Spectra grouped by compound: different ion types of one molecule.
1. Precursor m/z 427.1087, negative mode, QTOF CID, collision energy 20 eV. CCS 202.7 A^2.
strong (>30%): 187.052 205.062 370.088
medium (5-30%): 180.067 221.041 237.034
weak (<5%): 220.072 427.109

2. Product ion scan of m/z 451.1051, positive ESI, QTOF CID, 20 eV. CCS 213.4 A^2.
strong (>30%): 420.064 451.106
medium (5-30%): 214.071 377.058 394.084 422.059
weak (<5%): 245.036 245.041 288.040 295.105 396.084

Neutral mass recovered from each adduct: 428.1160 from 427.1087 as [M-H]-, 428.1159 from 451.1051 as [M+Na]+.
Formula	C20H20N4O5S
Fragments	from the [M-H]- precursor, 370.088 C18H16N3O4S-, 237.034 C10H9N2O3S-, 205.062 C10H9N2O3-, 187.052 C10H7N2O2-
Smiles	CNC(=O)NC(=O)C(Sc1nnc(-c2cc(OC)cc(OC)c2)o1)c1ccccc1
Name	1-(2-{[5-(3,5-dimethoxyphenyl)-1,3,4-oxadiazol-2-yl]sulfanyl}-2-phenylacetyl)-3-methylurea
